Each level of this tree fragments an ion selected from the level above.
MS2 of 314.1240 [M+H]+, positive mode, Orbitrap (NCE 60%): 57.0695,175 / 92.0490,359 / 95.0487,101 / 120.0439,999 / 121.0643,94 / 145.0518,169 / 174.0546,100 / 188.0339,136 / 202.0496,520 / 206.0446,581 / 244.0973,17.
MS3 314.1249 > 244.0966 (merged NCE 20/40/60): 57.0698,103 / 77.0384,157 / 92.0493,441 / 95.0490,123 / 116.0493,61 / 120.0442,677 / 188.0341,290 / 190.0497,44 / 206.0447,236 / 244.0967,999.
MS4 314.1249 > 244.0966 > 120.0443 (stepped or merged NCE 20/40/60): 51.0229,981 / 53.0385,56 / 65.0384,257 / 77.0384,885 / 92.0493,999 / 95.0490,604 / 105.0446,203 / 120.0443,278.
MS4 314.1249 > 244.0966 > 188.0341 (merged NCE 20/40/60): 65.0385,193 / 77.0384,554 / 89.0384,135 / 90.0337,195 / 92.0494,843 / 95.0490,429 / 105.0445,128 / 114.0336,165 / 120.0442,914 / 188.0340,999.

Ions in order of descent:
C15H16N5O3+ -(CH2N4)-> C14H14NO3+ -(C4H8)-> C10H6NO3+
Formula	C15H15N5O3
Smiles	CCCCn1c(=O)c(C(=O)c2nn[nH]n2)c(O)c2ccccc21
